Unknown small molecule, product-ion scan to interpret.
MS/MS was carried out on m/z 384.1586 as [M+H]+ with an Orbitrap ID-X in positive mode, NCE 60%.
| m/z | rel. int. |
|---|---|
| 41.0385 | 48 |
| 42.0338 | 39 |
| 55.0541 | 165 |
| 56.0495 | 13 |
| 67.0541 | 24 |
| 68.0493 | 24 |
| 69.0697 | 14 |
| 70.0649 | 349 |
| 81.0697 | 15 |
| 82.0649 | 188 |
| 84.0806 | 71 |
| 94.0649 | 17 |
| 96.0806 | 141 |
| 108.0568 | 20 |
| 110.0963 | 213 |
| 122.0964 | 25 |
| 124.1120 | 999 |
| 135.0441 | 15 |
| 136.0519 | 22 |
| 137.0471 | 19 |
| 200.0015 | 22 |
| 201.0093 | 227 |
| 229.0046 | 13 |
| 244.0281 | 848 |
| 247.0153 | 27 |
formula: C17H25N3O5S
smiles: C=CCN1CCCC1CNC(=O)c1cc(S(N)(=O)=O)cc(OC)c1OC
name: Veralipride
